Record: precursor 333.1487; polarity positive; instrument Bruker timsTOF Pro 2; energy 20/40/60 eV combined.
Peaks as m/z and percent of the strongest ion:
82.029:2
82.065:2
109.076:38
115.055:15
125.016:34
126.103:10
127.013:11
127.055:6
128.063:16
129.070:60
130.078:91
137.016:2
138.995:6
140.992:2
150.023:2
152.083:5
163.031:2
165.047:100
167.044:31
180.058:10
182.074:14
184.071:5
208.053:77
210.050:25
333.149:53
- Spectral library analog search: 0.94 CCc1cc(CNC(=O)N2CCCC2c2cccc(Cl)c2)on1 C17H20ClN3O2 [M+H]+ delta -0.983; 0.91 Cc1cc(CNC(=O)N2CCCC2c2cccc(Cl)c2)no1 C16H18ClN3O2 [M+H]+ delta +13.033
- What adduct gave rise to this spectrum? [M+H]+
- Which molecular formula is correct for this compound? C17H21ClN4O
- Neutral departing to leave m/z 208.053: C6H11N3
- Any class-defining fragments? 125.016 = chlorobenzyl
- Annotated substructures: urea, benzene ring, pyrrolidine, pyrazole, aryl chloride
- Structure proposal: Cn1cc(CCNC(=O)N2CCCC2c2cccc(Cl)c2)cn1
- Can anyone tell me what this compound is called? 2-(3-chlorophenyl)-N-[2-(1-methyl-1H-pyrazol-4-yl)ethyl]pyrrolidine-1-carboxamide
